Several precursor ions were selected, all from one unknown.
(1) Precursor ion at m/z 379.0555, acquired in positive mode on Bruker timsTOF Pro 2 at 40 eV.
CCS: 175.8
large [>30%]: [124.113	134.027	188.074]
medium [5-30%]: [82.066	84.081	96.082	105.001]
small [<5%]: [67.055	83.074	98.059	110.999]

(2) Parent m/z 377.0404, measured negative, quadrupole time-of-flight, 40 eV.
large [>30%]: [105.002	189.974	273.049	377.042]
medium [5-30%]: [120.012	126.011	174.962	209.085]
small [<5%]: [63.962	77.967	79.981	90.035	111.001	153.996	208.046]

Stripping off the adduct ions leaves 378.0482 from 379.0555 as [M+H]+, 378.0477 from 377.0404 as [M-H]-.
1. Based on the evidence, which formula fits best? C14H19ClN2O4S2
2. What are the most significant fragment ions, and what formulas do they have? from the [M+H]+ precursor, 188.074 C8H14NO2S+; 134.027 C4H8NO2S+; 105.001 C3H5O2S+; 84.081 C5H10N+; 82.066 C5H8N+
3. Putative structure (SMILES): O=S(=O)(NC1CCCN(S(=O)(=O)C2CC2)C1)c1ccccc1Cl
4. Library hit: 2-chloro-N-[(3R)-1-(cyclopropanesulfonyl)piperidin-3-yl]benzene-1-sulfonamide
